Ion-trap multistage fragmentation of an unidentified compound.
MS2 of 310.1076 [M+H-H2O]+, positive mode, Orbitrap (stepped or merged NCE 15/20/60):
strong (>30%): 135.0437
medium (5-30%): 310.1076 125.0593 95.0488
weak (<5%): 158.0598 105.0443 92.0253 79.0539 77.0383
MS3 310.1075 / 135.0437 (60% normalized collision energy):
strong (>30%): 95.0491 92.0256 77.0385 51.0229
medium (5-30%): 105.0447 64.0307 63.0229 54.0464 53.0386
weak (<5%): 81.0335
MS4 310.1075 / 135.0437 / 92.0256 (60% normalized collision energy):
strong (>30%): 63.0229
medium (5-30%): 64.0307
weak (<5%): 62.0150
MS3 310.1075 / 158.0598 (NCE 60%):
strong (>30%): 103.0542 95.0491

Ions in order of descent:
C18H16NO4+, minus C10H9NO2 gives C8H7O2+, minus C2H3O gives C6H4O+
C18H16NO4+, minus C8H8O3 gives C10H8NO+
Formula: C18H17NO5
Smiles: COc1ccc(C(=O)NCC(O)(c2ccoc2)c2ccco2)cc1
Name: N-[2-(furan-2-yl)-2-(furan-3-yl)-2-hydroxyethyl]-4-methoxybenzamide
